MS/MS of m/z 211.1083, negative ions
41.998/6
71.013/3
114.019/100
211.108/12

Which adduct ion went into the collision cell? [M-H]-
Neutral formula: C10H16N2O3
Key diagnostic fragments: 41.998 = cyanate
SMILES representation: CC(NC(=O)N1CC2CCC1C2)C(=O)O
Instrument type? Orbitrap ID-X
CE: NCE 20%
